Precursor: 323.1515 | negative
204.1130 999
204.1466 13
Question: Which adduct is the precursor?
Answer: [M-H]-
Question: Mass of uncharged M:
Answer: 324.1586
Question: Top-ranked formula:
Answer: C18H20N4O2
Question: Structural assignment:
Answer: O=C(Nc1ccccc1)N1CCN(C(=O)Nc2ccccc2)CC1
Question: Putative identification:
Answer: 1,4-Piperazinedicarboxanilide
Question: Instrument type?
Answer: Orbitrap ID-X
Question: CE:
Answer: NCE 15
